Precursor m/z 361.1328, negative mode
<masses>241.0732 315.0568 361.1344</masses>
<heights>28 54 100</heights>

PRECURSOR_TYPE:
[M+Cl]-
Which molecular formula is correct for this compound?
C19H22N2O3
Molecular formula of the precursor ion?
C19H22ClN2O3-
Canonical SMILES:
CCOc1ccc(NC(=O)NCC2(O)Cc3ccccc3C2)cc1
Instrument:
Orbitrap ID-X
Which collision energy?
15% (normalized)
